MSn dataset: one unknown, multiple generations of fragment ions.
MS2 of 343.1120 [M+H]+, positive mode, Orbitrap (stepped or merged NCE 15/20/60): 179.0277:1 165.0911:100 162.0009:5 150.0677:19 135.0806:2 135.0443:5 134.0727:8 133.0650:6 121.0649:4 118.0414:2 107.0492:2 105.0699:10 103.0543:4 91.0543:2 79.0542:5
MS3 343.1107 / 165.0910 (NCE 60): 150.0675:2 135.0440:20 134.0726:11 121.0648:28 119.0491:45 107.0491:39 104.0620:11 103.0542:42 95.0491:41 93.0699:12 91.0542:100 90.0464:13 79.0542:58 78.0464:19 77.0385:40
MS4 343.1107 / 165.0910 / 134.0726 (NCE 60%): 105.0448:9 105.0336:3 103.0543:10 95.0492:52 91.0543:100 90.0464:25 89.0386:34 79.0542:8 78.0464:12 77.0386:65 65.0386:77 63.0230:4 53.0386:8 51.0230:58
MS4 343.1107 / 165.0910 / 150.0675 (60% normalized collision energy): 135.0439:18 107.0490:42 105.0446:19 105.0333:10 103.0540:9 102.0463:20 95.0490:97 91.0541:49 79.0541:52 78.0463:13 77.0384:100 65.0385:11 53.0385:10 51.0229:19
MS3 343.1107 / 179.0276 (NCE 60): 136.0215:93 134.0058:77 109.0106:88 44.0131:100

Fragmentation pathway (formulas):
C18H19N2O3S+, minus C8H6N2OS gives C10H13O2+, minus CH3O gives C9H10O+
C18H19N2O3S+, minus C8H6N2OS gives C10H13O2+, minus CH3 gives C9H10O2+
C18H19N2O3S+, minus C10H12O2 gives C8H7N2OS+
Formula	C18H18N2O3S
Smiles	COc1ccc(C(C)NC(=O)c2ccc3ncsc3c2)cc1OC
